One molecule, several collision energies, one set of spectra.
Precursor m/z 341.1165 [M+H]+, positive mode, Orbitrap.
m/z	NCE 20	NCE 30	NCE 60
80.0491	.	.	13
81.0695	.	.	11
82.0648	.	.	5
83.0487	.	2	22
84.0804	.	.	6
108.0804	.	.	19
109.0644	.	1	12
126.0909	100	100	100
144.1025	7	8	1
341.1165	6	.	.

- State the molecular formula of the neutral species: C15H20N2O5S
- Give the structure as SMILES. CS(=O)(=O)c1ccc(NC(=O)N2CCCC(CC(=O)O)C2)cc1
